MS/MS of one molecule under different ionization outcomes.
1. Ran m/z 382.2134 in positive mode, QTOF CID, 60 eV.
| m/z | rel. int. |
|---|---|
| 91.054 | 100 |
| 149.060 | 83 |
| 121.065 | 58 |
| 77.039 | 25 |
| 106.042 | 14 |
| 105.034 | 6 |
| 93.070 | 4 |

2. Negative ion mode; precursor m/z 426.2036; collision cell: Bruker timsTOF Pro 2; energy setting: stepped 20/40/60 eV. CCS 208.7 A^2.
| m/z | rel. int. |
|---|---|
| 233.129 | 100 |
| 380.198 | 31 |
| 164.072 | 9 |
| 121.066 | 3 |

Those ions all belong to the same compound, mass 381.2061 from 382.2134 as [M+H]+; 381.2054 from 426.2036 as [M+HCOO]-.
formula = C22H27N3O3
fragments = from the [M+HCOO]- precursor, 380.198 C22H26N3O3-; 233.129 C13H17N2O2-; 164.072 C9H10NO2-; 121.066 C8H9O-
smiles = COc1cc(C(=O)N2CCN(C(=O)NCCc3ccccc3)CC2)ccc1C
name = 4-(3-methoxy-4-methylbenzoyl)-N-(2-phenylethyl)piperazine-1-carboxamide
